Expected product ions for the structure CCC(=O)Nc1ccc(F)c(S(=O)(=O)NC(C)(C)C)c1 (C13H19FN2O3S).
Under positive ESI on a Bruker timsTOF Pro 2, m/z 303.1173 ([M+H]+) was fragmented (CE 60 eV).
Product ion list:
masses: [63.0241, 83.0293, 90.0355, 92.0521, 95.0282, 95.0306, 96.0363, 97.0312, 97.0468, 109.0487, 110.0405, 117.0584, 121.0450, 122.0407, 122.0429, 123.0432, 123.0471, 124.0543, 138.0347, 151.0437]
heights: [4, 100, 10, 2, 3, 3, 3, 3, 3, 3, 37, 5, 3, 3, 3, 5, 3, 2, 8, 21]
assignment: [null, null, null, "C3H10NS+", null, "C6H4F+", "C6H5F+", null, null, null, "C6H5FN+", null, null, "C7H5FN+", null, null, null, "C7H7FN+", "C7H5FNO+", null]
Ion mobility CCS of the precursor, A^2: 175.4
